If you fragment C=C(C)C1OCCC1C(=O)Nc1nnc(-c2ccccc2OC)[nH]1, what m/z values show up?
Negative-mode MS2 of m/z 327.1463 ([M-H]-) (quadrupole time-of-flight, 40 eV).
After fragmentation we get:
118.0297 8
174.0548 100
189.0783 71
200.0339 9
201.0422 29
215.0579 11
281.1058 3
297.1364 6
Ion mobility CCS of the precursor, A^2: 184.1
